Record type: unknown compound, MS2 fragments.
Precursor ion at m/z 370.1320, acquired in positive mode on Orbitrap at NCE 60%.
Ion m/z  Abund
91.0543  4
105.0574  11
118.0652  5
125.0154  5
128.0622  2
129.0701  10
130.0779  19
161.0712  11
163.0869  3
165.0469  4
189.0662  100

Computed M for [M+H]+: 370.1320 - 1.0073 = 369.1247
Only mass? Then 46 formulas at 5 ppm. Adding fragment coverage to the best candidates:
C20H20ClN3O2 +0.9 ppm, 100%
C19H20N3O3P +1.3 ppm, 100%
C16H21FN3O4P -1.8 ppm, 100%
Fragment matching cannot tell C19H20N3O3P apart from C20H20ClN3O2; the correct formula is C20H20ClN3O2 (+0.9 ppm, RDBE 12).
How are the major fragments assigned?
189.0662 C10H9N2O2+, loss of C10H12ClN
165.0469 C10H10Cl+, loss of C10H11N3O2
161.0712 C9H9N2O+, loss of C11H12ClNO
130.0779 C10H10+, loss of C10H11ClN3O2
129.0701 C10H9+, loss of C10H12ClN3O2
125.0154 C7H6Cl+, loss of C13H15N3O2; chlorobenzyl
118.0652 C8H8N+, loss of C12H13ClN2O2
105.0574 C7H7N+, loss of C13H14ClN2O2
91.0543 C7H7+, loss of C13H14ClN3O2; benzyl/tropylium
Candidate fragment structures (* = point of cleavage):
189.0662 *C(=O)c1ccc(N2CCNC2=O)cc1
165.0469 *CCCC(*)c1cccc(Cl)c1
161.0712 *c1ccc(N2CCNC2=O)cc1
125.0154 *C(*)c1cccc(Cl)c1
Output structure c1(C(=O)N2CCCC2c2cccc(Cl)c2)ccc(N2CCNC2=O)cc1, formula C20H20ClN3O2.
This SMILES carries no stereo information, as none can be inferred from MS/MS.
